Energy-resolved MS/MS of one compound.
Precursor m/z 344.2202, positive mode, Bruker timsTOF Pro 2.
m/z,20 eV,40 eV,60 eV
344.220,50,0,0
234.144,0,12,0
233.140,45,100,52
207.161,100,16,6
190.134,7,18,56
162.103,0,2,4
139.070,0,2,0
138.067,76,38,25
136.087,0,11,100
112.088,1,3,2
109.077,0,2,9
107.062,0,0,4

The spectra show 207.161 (C11H19N4+) as the strongest signal at low energy, with 136.087 (C7H10N3+) taking its place at high energy.
Ionized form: [M+H]+. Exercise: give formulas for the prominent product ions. 233.140 C12H17N4O+, 207.161 C11H19N4+, 190.134 C11H16N3+, 138.067 C6H8N3O+, 136.087 C7H10N3+. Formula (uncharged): C17H25N7O. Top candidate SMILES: Cc1cc(N2CCC(NC(=O)Nc3cc(C)nn3C)CC2)nc(C)n1.
